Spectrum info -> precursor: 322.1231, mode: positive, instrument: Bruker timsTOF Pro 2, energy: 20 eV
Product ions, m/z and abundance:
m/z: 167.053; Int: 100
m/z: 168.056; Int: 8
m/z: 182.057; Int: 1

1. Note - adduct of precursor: [M+H]+
2. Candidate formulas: C23H15NO (+1.4 ppm), C15H19N3O3S (+3.5 ppm), C14H22Cl2FN3 (-5.2 ppm); 53 CHNOPSFCl formulas within 10 ppm
3. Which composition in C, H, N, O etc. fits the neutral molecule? C15H19N3O3S
4. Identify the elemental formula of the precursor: C15H20N3O3S+
5. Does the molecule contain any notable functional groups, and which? amide; morpholine; thiophene
6. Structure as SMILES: CCCc1cc(C(=O)N2CCOCC2c2ncon2)sc1C
